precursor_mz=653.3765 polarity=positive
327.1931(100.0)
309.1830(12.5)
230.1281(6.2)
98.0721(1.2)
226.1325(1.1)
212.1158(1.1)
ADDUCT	[2M+H]+
FORMULA	C17H22N6O
PRECURSOR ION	C34H45N12O2+
SMILES	Cc1cc(C)c(C#N)c(N2CCCC(O)(Cc3nncn3C)C2)n1
INSTRUMENT	Bruker timsTOF Pro 2
COLLISION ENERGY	40 eV
CCS	240.8
